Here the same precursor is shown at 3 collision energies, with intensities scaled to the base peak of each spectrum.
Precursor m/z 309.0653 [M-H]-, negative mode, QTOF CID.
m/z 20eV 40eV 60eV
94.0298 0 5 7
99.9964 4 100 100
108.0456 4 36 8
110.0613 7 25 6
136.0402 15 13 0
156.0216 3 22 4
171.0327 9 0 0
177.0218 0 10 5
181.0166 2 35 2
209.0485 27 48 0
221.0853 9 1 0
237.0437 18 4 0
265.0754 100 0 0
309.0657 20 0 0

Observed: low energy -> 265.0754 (C13H14ClN2O2-) base peak; high energy -> 99.9964 (C4H3ClN-) base peak.
{"formula": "C14H15ClN2O4", "smiles": "CCn1cc(Cl)cc1C(=O)NCc1cc(C(=O)O)c(C)o1"}
